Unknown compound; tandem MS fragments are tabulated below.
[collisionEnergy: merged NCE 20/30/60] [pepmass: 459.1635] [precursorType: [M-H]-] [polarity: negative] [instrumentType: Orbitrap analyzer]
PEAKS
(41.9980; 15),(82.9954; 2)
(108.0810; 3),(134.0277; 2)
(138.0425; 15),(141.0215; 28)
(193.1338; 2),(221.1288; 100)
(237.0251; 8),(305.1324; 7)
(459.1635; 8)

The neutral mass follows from [M-H]- as 459.1635 + 1.0073 = 460.1708 Da.
Accurate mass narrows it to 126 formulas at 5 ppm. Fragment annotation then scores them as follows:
C19H30FN4O4PS -0.4 ppm, 100%
C20H30ClFN4O3S -0.7 ppm, 100%
C21H28N6O2S2 -1.6 ppm, 100%
C23H29ClN4O2S +1.7 ppm, 100%
Fragment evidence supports C23H29ClN4O2S and C21H28N6O2S2 equally; accepted formula C23H29ClN4O2S at +1.7 ppm with RDBE 11.
Top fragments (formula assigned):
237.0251 C11H10ClN2S-, loss of C12H18N2O2
221.1288 C12H17N2O2-, loss of C11H11ClN2S
138.0425 C6H6N2O2-, loss of C17H22ClN2S
41.9980 CNO-, loss of C22H28ClN3OS; cyanate
Annotation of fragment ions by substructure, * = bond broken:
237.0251 *c1ccc(CNc2cc(Cl)cnc2C)s1
221.1288 *C(=O)NC(CC1CCCC1)C(=O)NC1CC1
138.0425 *C(=O)NC(*)C(=O)NC1CC1
What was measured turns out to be Cc1ncc(Cl)cc1NCc1ccc(C(=O)NC(CC2CCCC2)C(=O)NC2CC2)s1, i.e. C23H29ClN4O2S.
Can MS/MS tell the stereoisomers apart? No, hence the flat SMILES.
